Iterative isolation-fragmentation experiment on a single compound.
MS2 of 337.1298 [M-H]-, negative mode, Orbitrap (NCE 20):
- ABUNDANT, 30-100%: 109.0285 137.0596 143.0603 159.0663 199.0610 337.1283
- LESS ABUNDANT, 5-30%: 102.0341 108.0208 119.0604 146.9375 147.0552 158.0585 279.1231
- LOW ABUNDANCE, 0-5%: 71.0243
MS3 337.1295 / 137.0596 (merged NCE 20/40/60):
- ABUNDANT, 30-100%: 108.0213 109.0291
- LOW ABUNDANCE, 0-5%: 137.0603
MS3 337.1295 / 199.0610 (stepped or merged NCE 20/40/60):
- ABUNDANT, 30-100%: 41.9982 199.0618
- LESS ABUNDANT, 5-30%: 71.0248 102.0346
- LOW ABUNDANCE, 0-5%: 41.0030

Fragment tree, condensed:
C18H17N4O3-, minus C8H10O2 gives C10H7N4O-
Question: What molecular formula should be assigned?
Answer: C18H18N4O3
Question: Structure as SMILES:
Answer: O=C(COc1ccccc1OCC)NN=C1N=C(N)c2ccccc21
